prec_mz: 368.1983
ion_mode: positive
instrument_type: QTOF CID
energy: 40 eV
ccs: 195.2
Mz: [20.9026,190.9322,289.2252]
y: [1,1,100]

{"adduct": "[M+Na]+", "neutral_mass": "345.2086", "precursor_ion": "C16H31N3NaO3S+", "fragments": "289.2252 C16H30N2NaO+", "formula": "C16H31N3O3S", "rdbe": "3", "groups": "amide; sulfonamide; piperidine", "smiles": "CC(C)CC1(C)CCN(C(=O)C2CCN(S(N)(=O)=O)CC2)CC1"}
